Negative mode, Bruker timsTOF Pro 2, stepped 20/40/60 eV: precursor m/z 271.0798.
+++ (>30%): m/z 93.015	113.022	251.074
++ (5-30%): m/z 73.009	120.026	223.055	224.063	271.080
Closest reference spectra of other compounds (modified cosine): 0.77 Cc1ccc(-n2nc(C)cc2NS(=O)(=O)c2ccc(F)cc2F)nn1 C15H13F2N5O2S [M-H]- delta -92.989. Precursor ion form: [M-H]-. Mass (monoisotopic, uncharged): 272.0874. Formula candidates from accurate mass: C14H10F2N4 (-1.0 ppm), C13H17FO3S (-4.3 ppm), C9H21O5PS (+8.6 ppm); 36 CHNOPSFCl formulas within 10 ppm. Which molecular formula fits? C14H10F2N4. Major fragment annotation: 251.074 C14H8FN4-, 120.026 C7H3FN-, 113.022 C6H3F2-, 93.015 C6H2F-, 73.009 C6H-. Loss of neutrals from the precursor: FH (hydrogen fluoride) to 251.074. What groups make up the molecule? benzene ring; pyridine; aryl fluoride. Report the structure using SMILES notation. Fc1cc(F)ccc1CNc1ccc2nccnc2n1.
